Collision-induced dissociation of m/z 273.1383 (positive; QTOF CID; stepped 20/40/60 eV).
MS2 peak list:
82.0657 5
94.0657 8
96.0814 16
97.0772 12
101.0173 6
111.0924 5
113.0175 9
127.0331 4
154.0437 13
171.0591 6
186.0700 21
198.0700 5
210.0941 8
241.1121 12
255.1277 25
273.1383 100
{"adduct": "[M+H]+", "formula": "C11H20N4O2S", "smiles": "COCCc1nsc(N2CCN(C)C(CO)C2)n1"}
